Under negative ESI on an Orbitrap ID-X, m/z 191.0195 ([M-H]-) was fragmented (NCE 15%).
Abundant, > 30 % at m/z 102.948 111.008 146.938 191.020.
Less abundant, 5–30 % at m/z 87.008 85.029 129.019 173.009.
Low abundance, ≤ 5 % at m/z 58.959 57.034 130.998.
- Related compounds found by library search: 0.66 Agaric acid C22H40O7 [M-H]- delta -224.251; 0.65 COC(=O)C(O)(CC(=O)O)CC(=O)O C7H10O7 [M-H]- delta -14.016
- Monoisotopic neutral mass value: 192.0270
- Formulas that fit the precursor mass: C7H7ClF2N2 (+1.0 ppm), C6H8O7 (-1.2 ppm), C5H3F3N4O (+4.6 ppm)
- Formula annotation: C6H8O7
- Formula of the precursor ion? C6H7O7-
